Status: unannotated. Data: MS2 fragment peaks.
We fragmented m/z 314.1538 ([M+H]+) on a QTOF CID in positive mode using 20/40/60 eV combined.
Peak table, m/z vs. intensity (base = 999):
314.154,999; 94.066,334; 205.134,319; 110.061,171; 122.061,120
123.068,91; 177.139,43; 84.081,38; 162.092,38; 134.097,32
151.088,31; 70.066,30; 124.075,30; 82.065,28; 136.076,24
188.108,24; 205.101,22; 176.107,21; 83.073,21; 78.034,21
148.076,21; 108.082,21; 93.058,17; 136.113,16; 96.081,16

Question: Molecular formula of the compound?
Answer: C14H23N3O3S
Question: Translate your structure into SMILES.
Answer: CCS(=O)(=O)NC1CCCN(Cc2ccn(C)c(=O)c2)C1
